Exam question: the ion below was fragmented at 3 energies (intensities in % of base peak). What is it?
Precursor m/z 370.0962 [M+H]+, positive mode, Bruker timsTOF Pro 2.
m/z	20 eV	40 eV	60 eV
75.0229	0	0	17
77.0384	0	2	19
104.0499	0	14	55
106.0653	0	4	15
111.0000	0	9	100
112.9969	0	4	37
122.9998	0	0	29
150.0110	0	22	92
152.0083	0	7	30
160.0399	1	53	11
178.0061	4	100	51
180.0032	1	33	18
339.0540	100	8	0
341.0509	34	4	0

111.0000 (C6H4Cl+) becomes the base peak at high energy, while 339.0540 (C18H12ClN2O3+) holds that role at low energy.
Elemental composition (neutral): C19H16ClN3O3
Annotated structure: CNC(=O)c1cccc(NC(=O)c2cc(-c3cccc(Cl)c3)no2)c1C
